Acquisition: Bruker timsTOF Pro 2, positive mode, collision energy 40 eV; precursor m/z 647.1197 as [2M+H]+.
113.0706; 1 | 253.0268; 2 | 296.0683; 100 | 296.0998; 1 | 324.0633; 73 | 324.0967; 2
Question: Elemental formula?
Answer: C11H12F3N3O3S
Question: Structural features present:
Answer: lactam; sulfonamide; pyridine; piperazine; trifluoromethyl
Question: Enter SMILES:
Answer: CC1C(=O)NCCN1S(=O)(=O)c1ccc(C(F)(F)F)nc1
